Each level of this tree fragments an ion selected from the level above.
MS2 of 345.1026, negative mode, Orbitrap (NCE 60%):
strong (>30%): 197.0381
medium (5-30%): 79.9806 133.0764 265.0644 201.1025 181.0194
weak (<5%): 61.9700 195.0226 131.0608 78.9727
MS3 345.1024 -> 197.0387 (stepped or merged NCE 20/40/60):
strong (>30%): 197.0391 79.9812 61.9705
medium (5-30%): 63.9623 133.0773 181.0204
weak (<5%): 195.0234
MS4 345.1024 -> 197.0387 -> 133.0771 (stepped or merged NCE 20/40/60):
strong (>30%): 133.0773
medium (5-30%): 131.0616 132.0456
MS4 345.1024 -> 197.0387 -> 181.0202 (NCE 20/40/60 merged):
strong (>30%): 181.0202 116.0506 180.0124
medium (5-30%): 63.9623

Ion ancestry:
C16H17N4O3S- -(C8H8N2O)-> C8H9N2O2S- -(H2N)-> C8H7NO2S-
Adduct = [M-H]-
Formula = C16H18N4O3S
Smiles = O=C(C1CC1)N1CCc2ccc(S(=O)(=O)NCc3ccn[nH]3)cc21
